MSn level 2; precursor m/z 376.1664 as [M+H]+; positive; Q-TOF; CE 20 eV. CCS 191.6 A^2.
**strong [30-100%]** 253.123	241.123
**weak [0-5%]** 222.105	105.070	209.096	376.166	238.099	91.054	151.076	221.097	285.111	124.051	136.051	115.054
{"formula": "C22H21N3O3", "fragments": "253.123 C17H17O2+, 241.123 C16H17O2+, 209.096 C15H13O+, 105.070 C8H9+", "diagnostic_ions": "91.054 = benzyl/tropylium", "smiles": "COc1cc2c(cc1OC)C(c1ccccc1)N(C(=O)c1cnccn1)CC2"}
